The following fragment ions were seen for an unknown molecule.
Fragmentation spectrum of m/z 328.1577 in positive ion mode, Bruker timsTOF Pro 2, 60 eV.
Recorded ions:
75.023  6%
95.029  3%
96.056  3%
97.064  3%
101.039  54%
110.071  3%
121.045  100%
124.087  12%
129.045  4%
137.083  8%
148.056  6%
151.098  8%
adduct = [M+H]+
neutral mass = 327.1495
fragments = 151.098 C7H11N4+, 148.056 C9H7FN+, 124.087 C6H10N3+, 110.071 C5H8N3+, 95.029 C6H4F+, 75.023 C6H3+
formula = C17H18FN5O
rdbe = 11
smiles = c1cc(F)ccc1-c1nc(CN2CCn3c(CC)nnc3C2)co1
